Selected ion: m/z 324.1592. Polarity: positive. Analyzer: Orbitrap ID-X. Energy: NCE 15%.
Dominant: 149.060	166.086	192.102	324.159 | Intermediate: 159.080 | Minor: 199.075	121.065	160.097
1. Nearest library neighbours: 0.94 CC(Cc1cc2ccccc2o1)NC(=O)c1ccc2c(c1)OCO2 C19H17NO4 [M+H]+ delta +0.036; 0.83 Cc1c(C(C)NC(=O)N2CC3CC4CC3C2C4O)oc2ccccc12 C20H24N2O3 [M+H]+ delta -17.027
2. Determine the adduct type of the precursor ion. [M+H]+
3. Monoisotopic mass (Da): 323.1521
4. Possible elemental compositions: C18H23F2NS (0.0 ppm), C12H22F5NO3 (-0.2 ppm), C20H21NO3 (-0.7 ppm), C11H23FN5O3P (-1.0 ppm), C14H27Cl2N3O (-3.7 ppm); 18 CHNOPSFCl formulas within 5 ppm
5. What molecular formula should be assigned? C20H21NO3
6. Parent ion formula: C20H22NO3+
7. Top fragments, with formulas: 192.102 C11H14NO2+, 166.086 C9H12NO2+, 159.080 C11H11O+, 149.060 C9H9O2+
8. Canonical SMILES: CCOc1ccccc1C(=O)NC(C)Cc1cc2ccccc2o1
